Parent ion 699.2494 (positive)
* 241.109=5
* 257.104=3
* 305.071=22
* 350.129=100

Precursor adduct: [2M+H]+
Provide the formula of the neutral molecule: C15H19N5O3S
MS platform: Bruker timsTOF Pro 2
Energy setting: 40 eV
Collision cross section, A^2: 249.0
